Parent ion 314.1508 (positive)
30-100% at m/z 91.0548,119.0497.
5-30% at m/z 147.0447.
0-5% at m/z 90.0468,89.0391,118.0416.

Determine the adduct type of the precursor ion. [M+H]+. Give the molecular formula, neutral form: C17H19N3O3. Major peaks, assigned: 147.0447 C9H7O2+, 119.0497 C8H7O+, 91.0548 C7H7+. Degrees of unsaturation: 10. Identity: N-[(1S,2R)-2-(1H-pyrazol-4-yloxy)cyclopentyl]-1,3-dihydro-2-benzofuran-5-carboxamide. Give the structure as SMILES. O=C(NC1CCCC1Oc1cn[nH]c1)c1ccc2c(c1)COC2. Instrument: Bruker timsTOF Pro 2. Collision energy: 60 eV.
